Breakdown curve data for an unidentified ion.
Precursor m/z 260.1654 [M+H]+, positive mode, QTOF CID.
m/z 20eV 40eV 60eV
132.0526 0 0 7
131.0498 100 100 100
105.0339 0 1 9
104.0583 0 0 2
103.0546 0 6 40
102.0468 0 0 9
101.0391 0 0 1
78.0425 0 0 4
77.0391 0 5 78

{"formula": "C16H21NO2", "smiles": "C(C)(C)OC1CC(NCc2cc3ccccc3o2)C1"}
